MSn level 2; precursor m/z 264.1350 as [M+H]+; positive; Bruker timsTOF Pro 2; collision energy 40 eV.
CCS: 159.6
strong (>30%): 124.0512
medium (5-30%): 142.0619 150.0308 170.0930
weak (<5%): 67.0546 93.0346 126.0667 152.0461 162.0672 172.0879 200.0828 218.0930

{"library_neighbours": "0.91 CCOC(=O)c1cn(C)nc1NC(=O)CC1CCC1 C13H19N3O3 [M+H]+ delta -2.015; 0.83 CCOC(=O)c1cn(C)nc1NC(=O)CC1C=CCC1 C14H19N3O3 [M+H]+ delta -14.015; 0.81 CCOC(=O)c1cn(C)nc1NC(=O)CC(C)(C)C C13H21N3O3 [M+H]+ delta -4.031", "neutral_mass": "263.1270", "formula": "C13H17N3O3", "fragments": "170.0930 C7H12N3O2+; 150.0308 C6H4N3O2+; 142.0619 C5H8N3O2+; 124.0512 C5H6N3O+", "smiles": "CCOC(=O)c1cn(C)nc1NC(=O)C1CC=CC1", "name": "ethyl 3-(cyclopent-3-ene-1-amido)-1-methyl-1H-pyrazole-4-carboxylate"}
